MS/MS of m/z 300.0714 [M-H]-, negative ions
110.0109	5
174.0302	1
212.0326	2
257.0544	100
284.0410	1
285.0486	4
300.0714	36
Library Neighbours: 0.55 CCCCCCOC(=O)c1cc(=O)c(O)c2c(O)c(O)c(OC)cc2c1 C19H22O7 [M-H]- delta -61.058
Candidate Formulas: C11H10F3N5O2 (+0.1 ppm), C10H21Cl2N3OS (+1.5 ppm), C11H18F3NOS2 (+1.6 ppm), C14H12FN5S (-3.5 ppm), C8H17ClFN5O2S (+3.7 ppm); 22 CHNOPSFCl formulas within 5 ppm
Formula: C11H10F3N5O2
Fragments: 285.0486 C10H6F3N5O2-, 110.0109 C2N5O-
Smiles: COC(C(=O)Nc1nn[nH]n1)c1ccccc1C(F)(F)F
Instrument: Orbitrap ID-X
Collision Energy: 20% (normalized)
